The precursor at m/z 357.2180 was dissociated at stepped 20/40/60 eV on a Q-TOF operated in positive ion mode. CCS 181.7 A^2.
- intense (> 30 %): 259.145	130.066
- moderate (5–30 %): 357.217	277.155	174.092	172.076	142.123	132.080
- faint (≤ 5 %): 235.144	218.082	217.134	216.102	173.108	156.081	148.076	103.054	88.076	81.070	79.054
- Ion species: [M+H]+
- Neutral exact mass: 356.2100
- Give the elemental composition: C21H28N2O3
- Formula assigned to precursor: C21H29N2O3+
- Annotate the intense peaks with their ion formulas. 277.155 C15H21N2O3+; 259.145 C15H19N2O2+; 130.066 C9H8N+
- Which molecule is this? 3-(1-acetyl-2,3-dihydro-1H-indol-3-yl)-1-{9-oxa-6-azaspiro[4.5]decan-6-yl}propan-1-one
- Suggested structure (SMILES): C1CCCC12COCCN2C(=O)CCC1CN(C(C)=O)c2ccccc21
